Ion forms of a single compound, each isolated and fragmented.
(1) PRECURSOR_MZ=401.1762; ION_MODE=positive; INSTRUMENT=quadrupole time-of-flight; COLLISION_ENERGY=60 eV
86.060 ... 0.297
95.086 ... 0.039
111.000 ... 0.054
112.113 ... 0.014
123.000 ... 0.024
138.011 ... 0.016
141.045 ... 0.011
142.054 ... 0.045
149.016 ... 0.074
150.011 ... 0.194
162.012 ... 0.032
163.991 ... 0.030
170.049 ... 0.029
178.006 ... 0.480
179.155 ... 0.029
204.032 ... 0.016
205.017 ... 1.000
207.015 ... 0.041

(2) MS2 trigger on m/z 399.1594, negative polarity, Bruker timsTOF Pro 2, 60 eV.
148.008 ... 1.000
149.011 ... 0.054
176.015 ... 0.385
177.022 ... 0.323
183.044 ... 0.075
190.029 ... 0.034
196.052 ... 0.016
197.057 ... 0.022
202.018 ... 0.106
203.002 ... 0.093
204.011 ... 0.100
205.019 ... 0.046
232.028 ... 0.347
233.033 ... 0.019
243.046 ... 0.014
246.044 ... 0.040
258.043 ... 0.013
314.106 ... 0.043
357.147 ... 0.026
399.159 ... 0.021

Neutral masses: 400.1689 from 401.1762 as [M+H]+, 400.1667 from 399.1594 as [M-H]-.
formula: C21H25ClN4O2
fragments: from the [M-H]- precursor, 232.028 C11H7ClN3O-, 205.019 C10H6ClN2O-, 203.002 C10H4ClN2O-, 202.018 C10H5ClN3-, 177.022 C9H6ClN2-
smiles: CC(=O)N1CCN(C(=O)c2c[nH]nc2-c2cccc(Cl)c2)CC12CCCCC2
name: 1-{4-[3-(3-chlorophenyl)-1H-pyrazole-4-carbonyl]-1,4-diazaspiro[5.5]undecan-1-yl}ethan-1-one
